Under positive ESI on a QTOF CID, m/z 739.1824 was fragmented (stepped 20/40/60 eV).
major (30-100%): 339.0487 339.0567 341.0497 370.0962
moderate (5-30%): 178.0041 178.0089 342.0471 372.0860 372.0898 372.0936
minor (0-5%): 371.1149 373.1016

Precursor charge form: [2M+H]+. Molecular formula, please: C19H16ClN3O3. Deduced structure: CNC(=O)c1cccc(NC(=O)c2cc(-c3cccc(Cl)c3)no2)c1C. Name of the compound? 3-(3-chlorophenyl)-N-[2-methyl-3-(methylcarbamoyl)phenyl]-1,2-oxazole-5-carboxamide.
